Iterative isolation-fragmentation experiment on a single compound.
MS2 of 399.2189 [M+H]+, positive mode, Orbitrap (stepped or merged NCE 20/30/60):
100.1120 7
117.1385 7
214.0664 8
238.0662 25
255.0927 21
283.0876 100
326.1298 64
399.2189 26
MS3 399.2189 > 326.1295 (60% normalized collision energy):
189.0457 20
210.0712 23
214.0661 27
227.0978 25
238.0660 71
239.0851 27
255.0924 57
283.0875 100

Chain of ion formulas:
C22H28FN4O2+ -(C4H11N)-> C18H17FN3O2+
{"formula": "C22H27FN4O2", "smiles": "c12cc(F)ccc1NC(=O)C2=Cc1[nH]c(C)c(C(=O)NCCN(CC)CC)c1C", "name": "Sunitinib"}
